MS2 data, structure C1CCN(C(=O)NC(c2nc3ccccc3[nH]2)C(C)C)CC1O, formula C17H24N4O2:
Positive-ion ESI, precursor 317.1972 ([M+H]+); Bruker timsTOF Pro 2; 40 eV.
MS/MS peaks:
strong (>30%): 173.1078
medium (5-30%): 158.0840 216.1135
weak (<5%): 84.0812 102.0917
